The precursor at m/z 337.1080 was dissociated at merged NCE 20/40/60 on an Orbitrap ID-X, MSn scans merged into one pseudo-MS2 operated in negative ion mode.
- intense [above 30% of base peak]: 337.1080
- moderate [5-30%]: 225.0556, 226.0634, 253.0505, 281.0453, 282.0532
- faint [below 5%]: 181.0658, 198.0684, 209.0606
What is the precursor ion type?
[M-H]-
From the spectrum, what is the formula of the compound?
C20H18O5
Which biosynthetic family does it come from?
Shikimates and Phenylpropanoids; Isoflavonoids
Functional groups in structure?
phenol, benzene ring, prenyl
What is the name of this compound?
Lupiwighteone
SMILES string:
CC(C)=CCc1c(O)cc(O)c2c(=O)c(-c3ccc(O)cc3)coc12
